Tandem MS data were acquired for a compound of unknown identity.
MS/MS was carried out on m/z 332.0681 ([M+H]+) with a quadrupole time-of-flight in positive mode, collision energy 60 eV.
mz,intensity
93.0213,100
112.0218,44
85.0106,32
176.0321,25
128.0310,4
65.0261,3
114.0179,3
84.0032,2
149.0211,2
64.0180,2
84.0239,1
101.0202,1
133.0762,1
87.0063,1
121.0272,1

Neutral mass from [M+H]+: 332.0681 - 1.0073 = 331.0608 Da.
84 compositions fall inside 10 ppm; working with C13H12F3N3O2S (+1.8 ppm; RDBE 8).
Which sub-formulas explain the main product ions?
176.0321 C7H5F3NO+, loss of C6H8N2OS
128.0310 C6H4F2N+, loss of C7H9FN2O2S
112.0218 C5H6NS+, loss of C8H7F3N2O2
93.0213 C5H3NO+, loss of C8H10F3N2OS
Here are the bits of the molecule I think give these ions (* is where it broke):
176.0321 *c1cccc(OCC(F)(F)F)n1
112.0218 *CCc1cscn1
93.0213 *Oc1cccc(*)n1
Hence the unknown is O=C(NCCc1cscn1)c1cccc(OCC(F)(F)F)n1, corresponding to C13H12F3N3O2S.
